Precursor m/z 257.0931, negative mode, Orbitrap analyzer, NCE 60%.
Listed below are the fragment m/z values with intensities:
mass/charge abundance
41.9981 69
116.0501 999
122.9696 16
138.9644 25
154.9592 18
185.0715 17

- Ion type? [M-H]-
- Give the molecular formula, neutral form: C14H14N2O3
- Output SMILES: O=C(NC1(C(=O)O)CCC1)c1cc2ccccc2[nH]1
